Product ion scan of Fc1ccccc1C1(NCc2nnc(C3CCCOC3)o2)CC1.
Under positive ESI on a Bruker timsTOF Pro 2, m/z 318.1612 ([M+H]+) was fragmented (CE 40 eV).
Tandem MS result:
[[109.0453,15%], [115.0547,26%], [133.0454,12%], [135.0610,100%], [147.0612,6%], [155.0821,16%], [164.0877,32%]]
CCS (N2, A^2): 178.0
